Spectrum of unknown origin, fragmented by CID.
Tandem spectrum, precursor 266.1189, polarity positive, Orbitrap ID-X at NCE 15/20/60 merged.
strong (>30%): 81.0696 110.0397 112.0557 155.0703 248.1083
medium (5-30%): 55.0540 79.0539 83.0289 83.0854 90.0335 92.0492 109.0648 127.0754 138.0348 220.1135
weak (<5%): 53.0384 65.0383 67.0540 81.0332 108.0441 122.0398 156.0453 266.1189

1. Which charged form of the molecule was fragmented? [M+H]+
2. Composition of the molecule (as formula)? C14H16FNO3
3. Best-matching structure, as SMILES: O=C(O)C1CCCCC1C(=O)Nc1ccccc1F
4. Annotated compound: 2-[(2-fluorophenyl)carbamoyl]cyclohexane-1-carboxylic acid
